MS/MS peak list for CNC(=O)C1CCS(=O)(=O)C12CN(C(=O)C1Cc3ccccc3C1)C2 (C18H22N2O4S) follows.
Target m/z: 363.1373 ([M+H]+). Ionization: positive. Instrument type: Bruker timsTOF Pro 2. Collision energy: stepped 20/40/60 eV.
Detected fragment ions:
91.055 98 C7H7+
94.066 134 C6H8N+
108.044 63 C6H6NO+
108.081 76 C7H10N+
115.055 248 C9H7+
117.070 947 C9H9+
122.060 853 C7H8NO+
124.077 113 C7H10NO+
136.076 301 C8H10NO+
137.084 466 C8H11NO+
139.099 119 C8H13NO+
153.103 128 C8H13N2O+
166.032 58 C8H8NOS+
170.028 62 C7H8NO2S+
184.043 96 C8H10NO2S+
201.070 92
202.054 999 C8H12NO3S+
219.080 216
298.168 103 C18H22N2O2+
363.138 894 C18H23N2O4S+
Collision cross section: 184.3
